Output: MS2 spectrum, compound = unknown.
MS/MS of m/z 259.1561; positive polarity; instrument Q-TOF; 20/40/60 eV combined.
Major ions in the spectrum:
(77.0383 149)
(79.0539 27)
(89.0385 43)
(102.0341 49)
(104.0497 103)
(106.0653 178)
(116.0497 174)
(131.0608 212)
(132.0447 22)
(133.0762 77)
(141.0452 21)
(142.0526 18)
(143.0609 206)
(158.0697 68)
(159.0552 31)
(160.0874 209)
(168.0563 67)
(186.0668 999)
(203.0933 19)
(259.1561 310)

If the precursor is [M+H]+, then M = 259.1561 - 1.0073 = 258.1488 Da.
A 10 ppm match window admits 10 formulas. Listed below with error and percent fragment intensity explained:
C11H19FN4O2 -1.5 ppm, 13%
C6H20ClFN8 +1.8 ppm, 51%
C14H18N4O +3.0 ppm, 88%
C7H15FN10 +8.9 ppm, 56%
Looks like C14H18N4O is the answer: fragments fit, +3.0 ppm, RDBE 8.
Fragment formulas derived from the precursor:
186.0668 C10H8N3O+, loss of C4H11N
160.0874 C9H10N3+, loss of C5H9NO
158.0697 C9H8N3+, loss of C5H11NO
143.0609 C9H7N2+, loss of C5H12N2O
77.0383 C6H5+, loss of C8H14N4O; phenyl
So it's CCC(C)NC(=O)Nc1cnn(-c2ccccc2)c1, which fits C14H18N4O.
